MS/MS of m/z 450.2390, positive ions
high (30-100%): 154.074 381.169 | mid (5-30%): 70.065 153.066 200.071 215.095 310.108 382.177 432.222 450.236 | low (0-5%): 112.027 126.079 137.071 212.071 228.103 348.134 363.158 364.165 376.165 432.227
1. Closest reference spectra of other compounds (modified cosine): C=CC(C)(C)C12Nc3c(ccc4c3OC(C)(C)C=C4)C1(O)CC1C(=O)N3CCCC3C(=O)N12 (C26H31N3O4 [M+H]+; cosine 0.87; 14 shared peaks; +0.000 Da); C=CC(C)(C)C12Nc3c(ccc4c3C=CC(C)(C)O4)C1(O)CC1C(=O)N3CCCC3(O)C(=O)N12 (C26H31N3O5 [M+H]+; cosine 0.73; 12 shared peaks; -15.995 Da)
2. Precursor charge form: [M+H]+
3. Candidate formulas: C26H31N3O4 (+0.6 ppm), C18H35F4N3O3S (-4.0 ppm), C26H34ClF2NO (+4.5 ppm); 59 CHNOPSFCl formulas within 5 ppm
4. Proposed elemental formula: C26H31N3O4
5. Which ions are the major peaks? 382.177 C21H24N3O4+; 381.169 C21H23N3O4+; 200.071 C12H10NO2+; 154.074 C7H10N2O2+; 70.065 C4H8N+
6. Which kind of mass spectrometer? Orbitrap ID-X
7. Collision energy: NCE 20/30/60 merged
